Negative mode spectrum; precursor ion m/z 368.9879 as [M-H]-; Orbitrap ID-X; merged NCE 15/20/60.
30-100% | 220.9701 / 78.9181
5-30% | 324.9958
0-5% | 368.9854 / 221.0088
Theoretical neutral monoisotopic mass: 369.9953
Determine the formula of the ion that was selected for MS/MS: C17H10BrN2O3-
Candidate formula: C17H11BrN2O3
Substructure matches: carboxylic acid; amide; benzene ring; pyridine; aryl bromide
Propose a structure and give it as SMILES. O=C(O)c1ccccc1C(=O)Nc1ccc(Br)c2cccnc12
